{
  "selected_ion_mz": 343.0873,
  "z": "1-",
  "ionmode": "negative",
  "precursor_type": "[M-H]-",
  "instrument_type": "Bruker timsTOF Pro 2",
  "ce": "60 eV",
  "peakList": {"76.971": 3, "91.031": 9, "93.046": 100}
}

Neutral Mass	344.0943
Candidate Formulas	C16H16N4O3S (+0.8 ppm), C18H17ClF4 (-2.7 ppm), C11H11F3N8O2 (-3.3 ppm), C11H22FN2O5PS (-7.4 ppm), C14H15F3N4OS (+7.9 ppm); 93 CHNOPSFCl formulas within 10 ppm
Formula	C16H16N4O3S
Precursor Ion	C16H15N4O3S-
Smiles	N#CCc1cccc(C(=O)NCCS(=O)(=O)Nc2ccccn2)c1
Name	3-(cyanomethyl)-N-{2-[(pyridin-2-yl)sulfamoyl]ethyl}benzamide
